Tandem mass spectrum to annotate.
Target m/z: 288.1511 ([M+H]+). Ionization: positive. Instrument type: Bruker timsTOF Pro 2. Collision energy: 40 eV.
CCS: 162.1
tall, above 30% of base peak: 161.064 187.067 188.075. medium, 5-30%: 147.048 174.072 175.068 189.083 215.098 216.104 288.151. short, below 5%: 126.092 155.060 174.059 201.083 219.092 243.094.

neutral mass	287.1434
precursor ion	C16H19FN3O+
fragments	188.075 C11H9FN2+; 187.067 C11H8FN2+; 175.068 C10H8FN2+
formula	C16H18FN3O
rdbe	9
smiles	CN(C)C(=O)C1CCCN1c1ccnc2cc(F)ccc12
name	1-(7-fluoroquinolin-4-yl)-N,N-dimethylpyrrolidine-2-carboxamide
